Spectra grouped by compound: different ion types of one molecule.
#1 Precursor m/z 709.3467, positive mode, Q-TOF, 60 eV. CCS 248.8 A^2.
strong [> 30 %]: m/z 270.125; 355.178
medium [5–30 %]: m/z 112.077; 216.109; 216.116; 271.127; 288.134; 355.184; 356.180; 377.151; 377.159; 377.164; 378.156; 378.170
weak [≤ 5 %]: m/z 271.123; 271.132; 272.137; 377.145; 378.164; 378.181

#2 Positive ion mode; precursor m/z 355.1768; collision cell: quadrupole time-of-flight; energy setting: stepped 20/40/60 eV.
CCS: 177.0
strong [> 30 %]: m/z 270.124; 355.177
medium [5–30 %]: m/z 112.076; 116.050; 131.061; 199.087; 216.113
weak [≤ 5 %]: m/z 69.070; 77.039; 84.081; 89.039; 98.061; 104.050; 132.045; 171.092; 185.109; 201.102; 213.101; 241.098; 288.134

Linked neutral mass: 354.1697 from 709.3467 as [2M+H]+, 354.1695 from 355.1768 as [M+H]+
Provide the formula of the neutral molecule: C19H22N4O3. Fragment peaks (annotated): from the [2M+H]+ precursor, 355.178 C19H23N4O3+, 270.125 C15H16N3O2+, 112.077 C6H10NO+. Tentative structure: CC1(c2nc(-c3cccc(CN4CCCC4=O)c3)no2)CCC(=O)NC1.
